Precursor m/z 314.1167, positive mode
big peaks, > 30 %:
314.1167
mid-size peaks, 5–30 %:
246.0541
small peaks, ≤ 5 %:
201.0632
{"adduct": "[M+H]+", "neutral_mass": "313.1094", "candidate_formulas": "C16H16ClN5 (0.0 ppm), C12H17FN5O2P (-3.1 ppm), C10H20FN3O5S (-4.3 ppm), C14H15N7S (-4.9 ppm); 21 CHNOPSFCl formulas within 5 ppm", "formula": "C16H16ClN5", "precursor_ion": "C16H17ClN5+", "fragments": "246.0541 C11H9ClN5+", "smiles": "c1cccc(-n2ncc3c(NC4CCCC4)ncnc32)c1Cl", "name": "1-(2-chlorophenyl)-N-cyclopentyl-1H-pyrazolo[3,4-d]pyrimidin-4-amine", "instrument": "Orbitrap ID-X", "collision_energy": "NCE 20"}
